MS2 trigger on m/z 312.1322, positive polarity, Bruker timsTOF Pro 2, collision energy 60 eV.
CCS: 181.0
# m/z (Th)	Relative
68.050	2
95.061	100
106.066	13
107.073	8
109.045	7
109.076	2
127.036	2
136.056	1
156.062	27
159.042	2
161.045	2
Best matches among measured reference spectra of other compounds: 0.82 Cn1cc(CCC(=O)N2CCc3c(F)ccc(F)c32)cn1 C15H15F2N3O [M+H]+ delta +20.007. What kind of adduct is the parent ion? [M+H]+. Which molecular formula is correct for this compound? C15H16F3N3O. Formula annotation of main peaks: 156.062 C8H8F2N+; 107.073 C7H9N+; 106.066 C7H8N+; 95.061 C5H7N2+. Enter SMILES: Cc1cc(NC(=O)CCc2cnn(C)c2)ccc1C(F)(F)F. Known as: 3-(1-methyl-1H-pyrazol-4-yl)-N-[3-methyl-4-(trifluoromethyl)phenyl]propanamide.
